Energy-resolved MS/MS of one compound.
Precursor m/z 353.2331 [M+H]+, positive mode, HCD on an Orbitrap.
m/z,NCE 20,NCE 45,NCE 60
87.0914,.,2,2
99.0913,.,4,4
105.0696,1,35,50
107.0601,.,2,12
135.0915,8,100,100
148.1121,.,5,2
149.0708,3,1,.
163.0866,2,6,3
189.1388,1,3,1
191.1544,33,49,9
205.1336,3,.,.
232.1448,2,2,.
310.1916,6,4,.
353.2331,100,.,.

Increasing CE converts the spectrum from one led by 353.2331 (C21H29N4O+) to one led by 135.0915 (C8H11N2+).
1. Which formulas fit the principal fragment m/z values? 191.1544 C12H19N2+; 135.0915 C8H11N2+; 107.0601 C6H7N2+; 105.0696 C8H9+
2. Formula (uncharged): C21H28N4O
3. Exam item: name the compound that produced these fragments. 1-[4-(2-phenylethyl)piperazin-1-yl]-2-{4H,5H,6H,7H-pyrazolo[1,5-a]pyridin-3-yl}ethan-1-one
4. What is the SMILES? c1nn2c(c1CC(=O)N1CCN(CCc3ccccc3)CC1)CCCC2
